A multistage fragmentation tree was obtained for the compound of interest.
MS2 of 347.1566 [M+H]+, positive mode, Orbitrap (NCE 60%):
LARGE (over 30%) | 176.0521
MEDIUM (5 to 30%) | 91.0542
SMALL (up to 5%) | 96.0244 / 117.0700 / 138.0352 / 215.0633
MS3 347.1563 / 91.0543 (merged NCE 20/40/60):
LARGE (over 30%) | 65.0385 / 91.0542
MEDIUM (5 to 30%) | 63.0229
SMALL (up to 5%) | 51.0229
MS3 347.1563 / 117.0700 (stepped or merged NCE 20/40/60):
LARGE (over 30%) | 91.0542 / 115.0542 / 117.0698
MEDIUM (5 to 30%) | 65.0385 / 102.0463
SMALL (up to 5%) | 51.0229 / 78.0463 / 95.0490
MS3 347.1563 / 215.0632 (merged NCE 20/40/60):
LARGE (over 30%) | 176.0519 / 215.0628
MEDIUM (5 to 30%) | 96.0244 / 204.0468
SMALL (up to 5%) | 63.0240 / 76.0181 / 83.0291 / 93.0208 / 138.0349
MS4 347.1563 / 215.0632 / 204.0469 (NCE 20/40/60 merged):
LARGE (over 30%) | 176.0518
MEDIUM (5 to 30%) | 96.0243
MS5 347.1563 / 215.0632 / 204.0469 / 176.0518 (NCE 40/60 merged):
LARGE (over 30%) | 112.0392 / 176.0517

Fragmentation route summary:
C19H21F2N2O2+, minus C12H14F2N2O2 gives C7H7+
C19H21F2N2O2+, minus C10H12F2N2O2 gives C9H9+
C19H21F2N2O2+, minus C10H12 gives C9H9F2N2O2+
What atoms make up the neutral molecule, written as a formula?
C19H20F2N2O2
Output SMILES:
O=C(c1cc(OCC(F)F)ccn1)N1CCC(Cc2ccccc2)C1
